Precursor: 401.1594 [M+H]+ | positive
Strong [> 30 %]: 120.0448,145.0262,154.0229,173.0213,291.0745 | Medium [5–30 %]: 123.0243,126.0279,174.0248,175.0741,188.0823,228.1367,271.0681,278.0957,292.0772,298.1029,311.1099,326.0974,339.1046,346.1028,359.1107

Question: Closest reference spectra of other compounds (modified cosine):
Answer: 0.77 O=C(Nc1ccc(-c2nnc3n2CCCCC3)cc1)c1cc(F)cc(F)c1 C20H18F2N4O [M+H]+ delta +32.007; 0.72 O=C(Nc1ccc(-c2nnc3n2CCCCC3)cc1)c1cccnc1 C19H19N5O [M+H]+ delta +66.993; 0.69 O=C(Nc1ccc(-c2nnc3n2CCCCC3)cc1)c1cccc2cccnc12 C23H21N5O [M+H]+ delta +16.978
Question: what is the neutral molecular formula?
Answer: C21H19F3N4O
Question: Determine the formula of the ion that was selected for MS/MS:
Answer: C21H20F3N4O+
Question: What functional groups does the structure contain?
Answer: amide, benzene ring, trifluoromethyl
Question: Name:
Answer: N-(4-{5H,6H,7H,8H,9H-[1,2,4]triazolo[4,3-a]azepin-3-yl}phenyl)-4-(trifluoromethyl)benzamide
Question: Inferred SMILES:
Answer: O=C(Nc1ccc(-c2nnc3n2CCCCC3)cc1)c1ccc(C(F)(F)F)cc1
Question: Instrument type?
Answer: Bruker timsTOF Pro 2
Question: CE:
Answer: 60 eV
Question: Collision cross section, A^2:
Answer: 204.3
